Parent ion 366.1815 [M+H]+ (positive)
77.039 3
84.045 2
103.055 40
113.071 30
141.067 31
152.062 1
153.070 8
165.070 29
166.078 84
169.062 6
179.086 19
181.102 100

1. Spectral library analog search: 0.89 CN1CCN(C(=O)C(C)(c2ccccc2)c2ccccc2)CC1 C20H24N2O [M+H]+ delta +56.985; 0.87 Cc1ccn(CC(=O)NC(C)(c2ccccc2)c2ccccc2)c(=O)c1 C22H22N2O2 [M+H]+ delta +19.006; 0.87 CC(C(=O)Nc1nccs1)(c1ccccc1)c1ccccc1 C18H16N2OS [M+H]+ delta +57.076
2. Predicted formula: C21H23N3O3
3. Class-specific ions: 77.039 = phenyl
4. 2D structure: CC1(C)NC(=O)N(CC(=O)NC(Cc2ccccc2)c2ccccc2)C1=O
5. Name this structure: 2-(4,4-dimethyl-2,5-dioxoimidazolidin-1-yl)-N-(1,2-diphenylethyl)acetamide
6. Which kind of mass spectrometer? Bruker timsTOF Pro 2
7. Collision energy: 40 eV
8. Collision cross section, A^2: 269.6
